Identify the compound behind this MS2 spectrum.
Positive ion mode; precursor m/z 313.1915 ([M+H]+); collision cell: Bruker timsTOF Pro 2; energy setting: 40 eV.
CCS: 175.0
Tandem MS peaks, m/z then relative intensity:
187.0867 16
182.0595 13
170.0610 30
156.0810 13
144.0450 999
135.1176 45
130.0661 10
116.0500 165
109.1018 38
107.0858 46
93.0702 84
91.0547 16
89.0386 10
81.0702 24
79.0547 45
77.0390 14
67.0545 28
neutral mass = 312.1838
precursor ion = C19H25N2O2+
fragments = 144.0450 C9H6NO+, 135.1176 C10H15+, 116.0500 C8H6N+, 109.1018 C8H13+, 107.0858 C8H11+, 93.0702 C7H9+, 79.0547 C6H7+
formula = C19H24N2O2
rdbe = 9
groups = amide, benzene ring, indole
smiles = O=C(NC1CCOC2(CCCCC2)C1)c1cccc2cc[nH]c12
